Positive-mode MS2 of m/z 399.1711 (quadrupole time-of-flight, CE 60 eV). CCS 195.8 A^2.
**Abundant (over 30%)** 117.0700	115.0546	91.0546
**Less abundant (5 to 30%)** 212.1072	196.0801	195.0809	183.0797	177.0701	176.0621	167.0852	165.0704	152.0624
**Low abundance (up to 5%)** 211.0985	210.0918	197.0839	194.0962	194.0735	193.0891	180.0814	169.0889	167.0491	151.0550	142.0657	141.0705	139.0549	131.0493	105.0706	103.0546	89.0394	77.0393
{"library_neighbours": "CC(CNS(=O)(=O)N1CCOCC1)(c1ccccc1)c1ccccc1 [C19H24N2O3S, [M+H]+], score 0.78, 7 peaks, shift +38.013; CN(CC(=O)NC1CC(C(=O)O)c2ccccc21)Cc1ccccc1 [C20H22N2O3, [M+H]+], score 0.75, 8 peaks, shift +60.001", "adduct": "[M+H]+", "candidate_formulas": "C25H22N2O3 (+2.0 ppm), C19H24F2N2O5 (-3.8 ppm), C22H32Cl2S (+9.2 ppm); 116 CHNOPSFCl formulas within 10 ppm", "formula": "C25H22N2O3", "fragments": "195.0809 C14H11O+; 152.0624 C12H8+; 117.0700 C9H9+; 115.0546 C9H7+; 91.0546 C7H7+", "smiles": "N(CC1Cc2ccccc21)C(=O)C(=O)Nc1cccc(-c2ccc3c(c2)CCO3)c1"}
